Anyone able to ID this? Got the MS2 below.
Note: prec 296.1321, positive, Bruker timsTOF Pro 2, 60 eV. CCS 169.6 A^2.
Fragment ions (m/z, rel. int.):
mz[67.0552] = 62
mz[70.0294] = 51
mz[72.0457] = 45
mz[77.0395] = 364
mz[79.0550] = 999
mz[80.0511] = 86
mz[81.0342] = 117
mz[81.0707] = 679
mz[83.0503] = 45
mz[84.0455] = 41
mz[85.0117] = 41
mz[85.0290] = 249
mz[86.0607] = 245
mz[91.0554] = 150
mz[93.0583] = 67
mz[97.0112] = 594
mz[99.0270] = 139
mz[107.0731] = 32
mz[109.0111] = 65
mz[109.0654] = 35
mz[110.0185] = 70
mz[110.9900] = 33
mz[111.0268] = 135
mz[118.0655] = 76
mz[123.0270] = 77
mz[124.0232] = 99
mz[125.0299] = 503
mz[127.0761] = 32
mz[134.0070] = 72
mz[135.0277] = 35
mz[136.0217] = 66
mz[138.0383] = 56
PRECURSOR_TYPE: [M+H]+. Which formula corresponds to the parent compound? C15H21NO3S. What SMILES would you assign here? O=C(CCC1CCCO1)N1CCOC(c2cccs2)C1.
